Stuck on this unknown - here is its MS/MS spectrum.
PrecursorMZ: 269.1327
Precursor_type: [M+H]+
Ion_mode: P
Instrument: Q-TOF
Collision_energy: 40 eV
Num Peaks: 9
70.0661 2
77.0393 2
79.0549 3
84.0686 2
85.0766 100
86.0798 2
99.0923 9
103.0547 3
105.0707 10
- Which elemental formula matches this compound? C13H20N2O2S
- Suggested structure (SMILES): C(C)c1ccc(S(=O)(=O)N2CCNC(C)C2)cc1
